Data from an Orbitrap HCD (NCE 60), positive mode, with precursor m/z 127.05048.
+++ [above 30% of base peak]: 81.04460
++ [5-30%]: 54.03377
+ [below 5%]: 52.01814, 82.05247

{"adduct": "[M+H]+", "neutral_mass": "126.0429", "fragments": "81.04460 C4H5N2+", "neutral_losses": "CH2O2 (formic acid (or H2O + CO)) to 81.04460", "formula": "C5H6N2O2", "rdbe": "4", "groups": "carboxylic acid; imidazole", "name": "Imidazoleacetic acid", "smiles": "O=C(O)Cc1cnc[nH]1", "reported_from": "Homo sapiens"}
